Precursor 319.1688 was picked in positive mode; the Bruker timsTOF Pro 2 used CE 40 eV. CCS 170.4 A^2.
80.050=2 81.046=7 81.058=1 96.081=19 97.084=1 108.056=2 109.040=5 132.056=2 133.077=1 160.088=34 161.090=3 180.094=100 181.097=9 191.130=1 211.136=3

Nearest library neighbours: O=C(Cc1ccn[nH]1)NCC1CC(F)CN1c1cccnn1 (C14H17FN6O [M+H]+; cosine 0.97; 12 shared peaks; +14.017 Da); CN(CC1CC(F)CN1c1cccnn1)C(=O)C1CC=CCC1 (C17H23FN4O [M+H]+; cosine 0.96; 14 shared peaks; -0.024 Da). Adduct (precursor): [M+H]+. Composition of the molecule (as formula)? C15H19FN6O. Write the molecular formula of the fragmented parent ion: C15H20FN6O+. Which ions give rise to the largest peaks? 211.136 C10H16FN4+, 180.094 C9H11FN3+, 109.040 C5H5N2O+, 96.081 C6H10N+. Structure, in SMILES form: CN(CC1CC(F)CN1c1cccnn1)C(=O)Cc1ccn[nH]1. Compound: N-{[(2S,4S)-4-fluoro-1-(pyridazin-3-yl)pyrrolidin-2-yl]methyl}-N-methyl-2-(1H-pyrazol-5-yl)acetamide.
